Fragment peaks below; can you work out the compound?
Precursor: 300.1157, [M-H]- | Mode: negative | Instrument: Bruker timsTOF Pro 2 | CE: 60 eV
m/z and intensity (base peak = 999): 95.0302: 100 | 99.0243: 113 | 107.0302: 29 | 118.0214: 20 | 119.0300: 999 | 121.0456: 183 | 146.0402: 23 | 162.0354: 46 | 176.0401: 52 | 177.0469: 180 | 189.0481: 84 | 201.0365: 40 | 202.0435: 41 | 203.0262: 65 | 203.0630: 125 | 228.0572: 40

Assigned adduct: [M-H]-. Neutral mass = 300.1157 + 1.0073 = 301.1230 Da.
33 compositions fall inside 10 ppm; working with C16H16FN3O2 (+1.1 ppm; RDBE 10).
Main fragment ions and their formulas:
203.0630 C11H8FN2O-, loss of C5H7NO
203.0262 C10H4FN2O2-, loss of C6H11N
202.0435 C10H5FN3O-, loss of C6H10O
189.0481 C10H6FN2O-, loss of C6H9NO
177.0469 C9H6FN2O-, loss of C7H9NO
176.0401 C9H5FN2O-, loss of C7H10NO
95.0302 C6H4F-, loss of C10H11N3O2
Which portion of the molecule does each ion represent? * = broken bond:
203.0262 *C(=O)c1c(-c2ccc(F)cc2)[nH]n(*)c1=O
177.0469 *c1c(-c2ccc(F)cc2)[nH]n(*)c1=O
176.0401 *c1c(-c2ccc(F)cc2)[nH]n(*)c1=O
95.0302 *c1ccc(F)cc1
What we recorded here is 5-(4-fluorophenyl)-3-oxo-N-(prop-2-yn-1-yl)-2-(propan-2-yl)-2,3-dihydro-1H-pyrazole-4-carboxamide, with formula C16H16FN3O2 and SMILES C#CCNC(=O)c1c(-c2ccc(F)cc2)[nH]n(C(C)C)c1=O.
